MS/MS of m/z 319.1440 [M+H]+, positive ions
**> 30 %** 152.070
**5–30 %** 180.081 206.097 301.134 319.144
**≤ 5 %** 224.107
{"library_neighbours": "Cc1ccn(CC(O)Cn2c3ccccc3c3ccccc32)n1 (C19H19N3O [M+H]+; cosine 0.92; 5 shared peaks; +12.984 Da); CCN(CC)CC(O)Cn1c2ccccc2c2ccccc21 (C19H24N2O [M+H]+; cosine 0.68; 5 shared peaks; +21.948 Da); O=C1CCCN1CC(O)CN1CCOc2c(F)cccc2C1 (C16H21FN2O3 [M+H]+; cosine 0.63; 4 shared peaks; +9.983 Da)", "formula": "C20H18N2O2", "groups": "alcohol; benzene ring; pyridine; indole", "smiles": "OC(COc1ccccn1)Cn1c2ccccc2c2ccccc21", "instrument": "Orbitrap ID-X", "collision_energy": "NCE 20"}
